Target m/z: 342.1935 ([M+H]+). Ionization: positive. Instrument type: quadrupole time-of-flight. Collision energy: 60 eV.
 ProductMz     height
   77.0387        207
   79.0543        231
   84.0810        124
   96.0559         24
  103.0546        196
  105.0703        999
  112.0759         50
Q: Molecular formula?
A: C18H23N5O2
Q: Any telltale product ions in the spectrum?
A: 84.0810 = tetrahydropyridinium (piperidine type); 77.0387 = phenyl
Q: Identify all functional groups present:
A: amide, urea, benzene ring, piperidine, pyrazole
Q: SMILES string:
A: NC(=O)N1CCCC(C(=O)Nc2ccnn2CCc2ccccc2)C1
